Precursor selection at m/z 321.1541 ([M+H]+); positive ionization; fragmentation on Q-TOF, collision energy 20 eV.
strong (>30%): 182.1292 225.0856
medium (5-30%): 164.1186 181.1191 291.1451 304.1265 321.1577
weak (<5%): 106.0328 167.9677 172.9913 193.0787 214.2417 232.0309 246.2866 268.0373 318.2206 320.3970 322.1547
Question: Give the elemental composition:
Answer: C13H19F3N4O2
Question: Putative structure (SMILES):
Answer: Cc1c(C2OCCC2NC(=O)NC(C)C(F)(F)F)cnn1C
